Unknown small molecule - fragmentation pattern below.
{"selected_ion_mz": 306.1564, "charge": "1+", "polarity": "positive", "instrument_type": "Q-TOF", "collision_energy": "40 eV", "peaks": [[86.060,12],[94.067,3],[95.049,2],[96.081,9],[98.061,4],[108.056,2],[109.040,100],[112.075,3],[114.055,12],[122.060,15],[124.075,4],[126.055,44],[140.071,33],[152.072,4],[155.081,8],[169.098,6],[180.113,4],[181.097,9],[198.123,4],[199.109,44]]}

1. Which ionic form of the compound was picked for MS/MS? [M+H]+
2. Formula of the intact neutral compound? C14H19N5O3
3. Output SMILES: CNC(=O)C1CC(=O)N(C2CN(C(=O)c3cn[nH]c3C)C2)C1
